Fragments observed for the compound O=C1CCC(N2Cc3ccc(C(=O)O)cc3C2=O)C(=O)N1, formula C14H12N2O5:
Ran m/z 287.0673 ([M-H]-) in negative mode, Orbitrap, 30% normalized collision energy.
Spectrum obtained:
dominant (>30%): 243.0777, 110.0244. intermediate (5-30%): 132.0452, 131.0374, 287.0679. minor (<5%): 41.9981, 242.0460.
